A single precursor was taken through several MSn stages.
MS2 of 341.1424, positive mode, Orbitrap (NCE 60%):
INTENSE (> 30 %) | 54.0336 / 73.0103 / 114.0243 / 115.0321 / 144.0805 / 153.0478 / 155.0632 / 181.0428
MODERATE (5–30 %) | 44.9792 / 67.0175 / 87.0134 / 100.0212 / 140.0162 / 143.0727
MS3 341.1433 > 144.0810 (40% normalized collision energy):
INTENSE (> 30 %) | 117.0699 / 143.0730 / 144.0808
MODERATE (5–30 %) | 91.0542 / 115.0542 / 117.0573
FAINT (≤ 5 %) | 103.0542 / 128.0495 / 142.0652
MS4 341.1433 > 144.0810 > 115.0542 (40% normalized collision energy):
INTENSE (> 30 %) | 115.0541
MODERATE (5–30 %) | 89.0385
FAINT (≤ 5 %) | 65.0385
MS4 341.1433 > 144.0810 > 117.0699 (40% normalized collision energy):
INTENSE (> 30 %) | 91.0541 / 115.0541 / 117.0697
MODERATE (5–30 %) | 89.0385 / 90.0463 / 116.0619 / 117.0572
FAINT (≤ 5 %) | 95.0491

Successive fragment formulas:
C18H21N4OS+ -(C8H11N3OS)-> C10H10N+ -(CH3N)-> C9H7+
C18H21N4OS+ -(C8H11N3OS)-> C10H10N+ -(CHN)-> C9H9+
adduct	[M+H]+
formula	C18H20N4OS
class	Organoheterocyclic compounds > Indoles and derivatives > Indoles
smiles	N(c1nc(C)c(C(=O)NCCc2c[nH]c3ccccc23)s1)C1CC1
